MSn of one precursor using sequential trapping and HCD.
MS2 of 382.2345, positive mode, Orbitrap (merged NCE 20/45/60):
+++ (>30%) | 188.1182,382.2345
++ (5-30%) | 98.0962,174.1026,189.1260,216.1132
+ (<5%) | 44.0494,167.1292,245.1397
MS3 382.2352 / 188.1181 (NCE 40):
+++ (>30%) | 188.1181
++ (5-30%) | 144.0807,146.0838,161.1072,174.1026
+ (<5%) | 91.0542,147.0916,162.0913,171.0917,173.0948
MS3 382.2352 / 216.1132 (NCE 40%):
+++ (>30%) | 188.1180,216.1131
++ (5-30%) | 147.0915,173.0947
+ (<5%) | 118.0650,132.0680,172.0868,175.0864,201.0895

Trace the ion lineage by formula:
C20H28N7O+, minus C9H14N4O gives C11H14N3+
C20H28N7O+, minus C8H14N4 gives C12H14N3O+
Which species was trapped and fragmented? [M+H]+. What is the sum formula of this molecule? C20H27N7O. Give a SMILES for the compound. Cc1nc2c(c(C)nn2C)c(C)c1CC(=O)N1CCCC(Cn2ccnn2)C1.
